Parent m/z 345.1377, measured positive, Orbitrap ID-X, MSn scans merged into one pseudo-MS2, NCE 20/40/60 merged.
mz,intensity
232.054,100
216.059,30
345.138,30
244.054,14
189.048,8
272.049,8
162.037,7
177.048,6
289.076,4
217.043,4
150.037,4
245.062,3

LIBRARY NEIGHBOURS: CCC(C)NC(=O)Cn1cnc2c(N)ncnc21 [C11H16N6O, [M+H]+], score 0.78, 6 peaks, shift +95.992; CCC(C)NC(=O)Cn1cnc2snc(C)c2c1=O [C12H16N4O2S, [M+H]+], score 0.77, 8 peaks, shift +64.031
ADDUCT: [M+H]+
CANDIDATE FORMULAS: C16H22ClFN2O3 (+0.4 ppm), C17H20N4O2S (-0.8 ppm), C11H19F3N4O5 (-1.0 ppm), C10H23ClFN6O2P (+3.4 ppm); 34 CHNOPSFCl formulas within 5 ppm
FORMULA: C17H20N4O2S
PRECURSOR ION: C17H21N4O2S+
GROUPS: amide, pyridine, thiophene, pyrimidine
SMILES: CCC(C)NC(=O)Cn1cnc2c(sc3nc(C)cc(C)c32)c1=O
